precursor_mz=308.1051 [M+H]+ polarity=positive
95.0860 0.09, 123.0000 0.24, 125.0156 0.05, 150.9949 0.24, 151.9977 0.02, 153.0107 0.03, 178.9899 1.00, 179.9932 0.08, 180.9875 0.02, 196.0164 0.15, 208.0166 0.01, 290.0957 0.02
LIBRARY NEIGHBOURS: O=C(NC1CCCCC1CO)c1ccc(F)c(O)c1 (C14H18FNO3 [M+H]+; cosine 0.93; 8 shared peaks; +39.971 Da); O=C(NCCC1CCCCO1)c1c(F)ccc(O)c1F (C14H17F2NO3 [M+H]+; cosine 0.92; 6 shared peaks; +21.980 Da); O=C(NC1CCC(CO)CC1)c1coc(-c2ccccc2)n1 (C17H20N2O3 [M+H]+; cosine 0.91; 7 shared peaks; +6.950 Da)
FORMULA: C16H18ClNO3
FRAGMENTS: 178.9899 C9H4ClO2+, 150.9949 C8H4ClO+, 123.0000 C7H4Cl+
DIAGNOSTIC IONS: 125.0156 = chlorobenzyl
GROUPS: amide; alcohol; benzene ring; furan; aryl chloride
SMILES: O=C(NCCC1(CO)CCC1)c1ccc(Cl)c2occc12
INSTRUMENT: Bruker timsTOF Pro 2
COLLISION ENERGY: stepped 20/40/60 eV
CCS: 248.6
